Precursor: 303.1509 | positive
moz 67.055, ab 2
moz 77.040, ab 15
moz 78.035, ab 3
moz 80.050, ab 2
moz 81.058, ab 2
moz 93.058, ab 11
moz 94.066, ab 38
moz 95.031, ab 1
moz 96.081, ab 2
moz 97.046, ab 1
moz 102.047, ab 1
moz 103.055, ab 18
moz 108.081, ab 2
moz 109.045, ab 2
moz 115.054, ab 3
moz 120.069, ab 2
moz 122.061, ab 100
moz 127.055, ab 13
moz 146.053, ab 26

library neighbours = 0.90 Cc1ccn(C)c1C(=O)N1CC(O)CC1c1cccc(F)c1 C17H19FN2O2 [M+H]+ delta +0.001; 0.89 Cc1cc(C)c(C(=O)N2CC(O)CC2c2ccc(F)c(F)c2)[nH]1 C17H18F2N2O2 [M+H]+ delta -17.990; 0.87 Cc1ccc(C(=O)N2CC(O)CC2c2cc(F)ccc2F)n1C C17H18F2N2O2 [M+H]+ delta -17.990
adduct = [M+H]+
candidate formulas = C8H21F2N6O2P (+1.5 ppm), C17H19FN2O2 (+1.9 ppm), C17H22N2OS (-5.5 ppm), C12H22N4O3S (+7.8 ppm); 31 CHNOPSFCl formulas within 10 ppm
formula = C17H19FN2O2
fragments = 146.053 C10H7F+; 93.058 C6H7N+
rdbe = 9
smiles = c1(C(=O)N2CC(O)CC2c2cccc(F)c2)[nH]c(C)cc1C
name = 1-(3,5-dimethyl-1H-pyrrole-2-carbonyl)-5-(3-fluorophenyl)pyrrolidin-3-ol
instrument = Bruker timsTOF Pro 2
collision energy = 60 eV
ccs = 165.4
